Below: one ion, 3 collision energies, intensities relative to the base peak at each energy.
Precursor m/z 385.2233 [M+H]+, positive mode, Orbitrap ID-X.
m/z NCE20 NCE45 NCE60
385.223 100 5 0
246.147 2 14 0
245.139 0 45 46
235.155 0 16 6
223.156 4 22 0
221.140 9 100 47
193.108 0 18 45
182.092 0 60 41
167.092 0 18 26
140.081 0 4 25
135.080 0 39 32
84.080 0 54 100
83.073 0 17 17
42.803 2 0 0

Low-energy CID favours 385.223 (C21H29N4O3+), whereas high-energy CID favours 84.080 (C5H10N+).
Key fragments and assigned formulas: 245.139 C13H17N4O+; 235.155 C12H19N4O+; 223.156 C11H19N4O+; 221.140 C11H17N4O+; 193.108 C9H13N4O+; 182.092 C8H12N3O2+; 167.092 C7H11N4O+; 140.081 C6H10N3O+. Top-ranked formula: C21H28N4O3. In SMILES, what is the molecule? CCc1ccc(OCC(=O)Nc2cnn(CC)c(=O)c2N2CCCCC2)cc1. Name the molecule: N-[1-ETHYL-6-OXO-5-(PIPERIDIN-1-YL)-1,6-DIHYDROPYRIDAZIN-4-YL]-2-(4-ETHYLPHENOXY)ACETAMIDE.
